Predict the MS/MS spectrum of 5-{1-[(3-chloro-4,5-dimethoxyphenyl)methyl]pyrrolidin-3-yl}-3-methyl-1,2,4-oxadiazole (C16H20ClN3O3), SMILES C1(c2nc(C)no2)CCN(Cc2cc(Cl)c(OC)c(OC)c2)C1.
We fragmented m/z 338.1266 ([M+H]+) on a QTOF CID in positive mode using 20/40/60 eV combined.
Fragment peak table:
mz,intensity,formula
185.037,100,C9H10ClO2+
77.039,14,C6H5+
141.011,8,C7H6ClO+
120.021,8,
107.049,5,C7H7O+
92.026,4,
135.045,3,C8H7O2+
Ion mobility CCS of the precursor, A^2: 178.2
